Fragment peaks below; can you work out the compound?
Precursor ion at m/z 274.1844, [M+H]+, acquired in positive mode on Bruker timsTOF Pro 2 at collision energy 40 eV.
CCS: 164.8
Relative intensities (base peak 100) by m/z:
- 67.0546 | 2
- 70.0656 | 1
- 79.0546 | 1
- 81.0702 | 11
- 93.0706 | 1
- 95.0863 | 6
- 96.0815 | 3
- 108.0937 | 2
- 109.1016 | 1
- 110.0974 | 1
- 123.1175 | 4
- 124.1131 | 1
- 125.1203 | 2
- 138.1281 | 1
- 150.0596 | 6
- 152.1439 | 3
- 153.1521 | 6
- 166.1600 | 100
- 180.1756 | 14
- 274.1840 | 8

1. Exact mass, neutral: 273.1763
2. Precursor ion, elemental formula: C14H28NO2S+
3. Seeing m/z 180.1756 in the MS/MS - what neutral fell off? C2H6O2S
4. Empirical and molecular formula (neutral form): C14H27NO2S
5. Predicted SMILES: CCS(=O)(=O)CCN1CCC2(CCC(C)CC2)C1
